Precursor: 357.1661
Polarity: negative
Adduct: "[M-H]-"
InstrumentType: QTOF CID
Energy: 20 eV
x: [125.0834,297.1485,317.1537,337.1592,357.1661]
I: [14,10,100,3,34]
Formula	C15H21F3N6O
Precursor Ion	C15H20F3N6O-
Fragments	337.1592 C15H19F2N6O-, 317.1537 C15H18FN6O-, 297.1485 C15H17N6O-, 125.0834 C5H9N4-
Smiles	Cc1nc(CCNC(=O)C(C)c2c(C)nn(CC(F)(F)F)c2C)n[nH]1
